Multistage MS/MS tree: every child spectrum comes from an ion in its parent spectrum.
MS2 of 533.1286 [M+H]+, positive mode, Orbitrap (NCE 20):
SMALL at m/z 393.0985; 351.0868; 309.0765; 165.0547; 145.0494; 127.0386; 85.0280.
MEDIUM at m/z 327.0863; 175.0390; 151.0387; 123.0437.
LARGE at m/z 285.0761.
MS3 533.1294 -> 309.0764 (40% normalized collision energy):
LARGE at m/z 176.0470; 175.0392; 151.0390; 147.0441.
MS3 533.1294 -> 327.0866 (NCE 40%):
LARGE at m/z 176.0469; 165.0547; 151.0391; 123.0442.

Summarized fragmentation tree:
C25H25O13+ -(C7H12O8)-> C18H13O5+
C25H25O13+ -(C7H10O7)-> C18H15O6+
1. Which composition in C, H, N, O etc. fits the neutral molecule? C25H24O13
2. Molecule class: Phenylpropanoids and polyketides > Isoflavonoids > Furanoisoflavonoids
3. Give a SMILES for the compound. O=C(O)CC(=O)OCC1OC(Oc2ccc3c(c2)OCC2c4cc5c(cc4OC32)OCO5)C(O)C(O)C1O
4. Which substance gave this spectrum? (-)-Maackiain-3-O-glucosyl-6''-O-malonate
5. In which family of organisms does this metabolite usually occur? Fabaceae
